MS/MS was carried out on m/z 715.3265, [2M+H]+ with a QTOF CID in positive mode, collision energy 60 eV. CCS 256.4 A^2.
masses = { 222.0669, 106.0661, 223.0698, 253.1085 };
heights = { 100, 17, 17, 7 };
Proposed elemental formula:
C21H19N5O
Peak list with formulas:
253.1085 C14H13N4O+; 222.0669 C13H8N3O+; 106.0661 C7H8N+
SMILES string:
C(Cc1ccncc1)N(C)C(=O)c1cnn2c(-c3ccccc3)ccnc12
